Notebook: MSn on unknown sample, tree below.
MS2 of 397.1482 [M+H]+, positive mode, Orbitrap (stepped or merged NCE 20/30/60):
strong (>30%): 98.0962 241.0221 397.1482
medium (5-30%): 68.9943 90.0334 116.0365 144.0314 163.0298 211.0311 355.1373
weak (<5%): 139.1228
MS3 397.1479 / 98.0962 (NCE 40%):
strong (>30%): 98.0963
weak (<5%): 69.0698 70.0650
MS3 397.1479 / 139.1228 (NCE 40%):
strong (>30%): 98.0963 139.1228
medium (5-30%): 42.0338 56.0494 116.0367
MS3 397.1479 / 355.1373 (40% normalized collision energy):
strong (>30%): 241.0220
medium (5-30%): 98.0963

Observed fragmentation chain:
C18H20F3N4O3+, minus C12H8F3N3O3 gives C6H12N+
C18H20F3N4O3+, minus C10H5F3N2O3 gives C8H15N2+
C18H20F3N4O3+, minus C2H2O gives C16H18F3N4O2+
Question: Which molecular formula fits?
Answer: C18H19F3N4O3
Question: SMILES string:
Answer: CC(=O)NCC1CCN(C(=O)c2ccc(-c3noc(C(F)(F)F)n3)cc2)CC1
